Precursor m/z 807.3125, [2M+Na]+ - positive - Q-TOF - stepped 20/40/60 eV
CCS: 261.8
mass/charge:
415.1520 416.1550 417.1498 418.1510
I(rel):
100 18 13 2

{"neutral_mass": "392.1615", "formula": "C19H25ClN4O3"}
